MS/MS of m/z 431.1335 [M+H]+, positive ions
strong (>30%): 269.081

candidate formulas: C22H22O9 (-0.4 ppm), C14H24ClFN4O8 (-1.0 ppm), C18H24ClF5N2S (-1.5 ppm), C18H21ClF6N2O (+3.6 ppm), C10H25F3N6O5S2 (-4.1 ppm); 126 CHNOPSFCl formulas within 5 ppm
formula: C22H22O9
class: Isoflavonoids / Isoflavonoid O-glycosides
groups: alcohol, methoxy, glycoside, benzene ring
name: Ononin
smiles: COc1ccc(-c2coc3cc(OC4OC(CO)C(O)C(O)C4O)ccc3c2=O)cc1
instrument: Orbitrap ID-X
collision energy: NCE 20
